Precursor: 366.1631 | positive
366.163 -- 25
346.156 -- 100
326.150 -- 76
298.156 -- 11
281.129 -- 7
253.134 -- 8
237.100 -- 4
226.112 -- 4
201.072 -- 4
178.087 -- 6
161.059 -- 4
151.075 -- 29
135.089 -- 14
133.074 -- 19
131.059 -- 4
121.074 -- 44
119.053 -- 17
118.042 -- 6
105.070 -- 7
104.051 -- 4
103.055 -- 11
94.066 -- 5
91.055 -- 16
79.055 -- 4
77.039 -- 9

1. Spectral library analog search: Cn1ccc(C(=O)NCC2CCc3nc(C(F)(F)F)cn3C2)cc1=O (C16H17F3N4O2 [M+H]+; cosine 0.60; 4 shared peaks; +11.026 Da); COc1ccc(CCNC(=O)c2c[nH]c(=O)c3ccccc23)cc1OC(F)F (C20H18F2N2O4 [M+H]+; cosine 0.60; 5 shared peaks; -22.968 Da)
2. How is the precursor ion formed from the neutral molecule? [M+H]+
3. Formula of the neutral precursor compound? C18H21F2N3O3
4. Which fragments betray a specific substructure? 91.055 = benzyl/tropylium, 77.039 = phenyl
5. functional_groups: amide, methoxy, benzene ring, pyrazole
6. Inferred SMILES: COc1ccc(CCNC(=O)C2CCCc3[nH]ncc32)cc1OC(F)F
7. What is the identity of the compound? N-{2-[3-(difluoromethoxy)-4-methoxyphenyl]ethyl}-4,5,6,7-tetrahydro-1H-indazole-4-carboxamide
8. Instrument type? Bruker timsTOF Pro 2
9. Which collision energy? 20/40/60 eV combined
10. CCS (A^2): 175.1
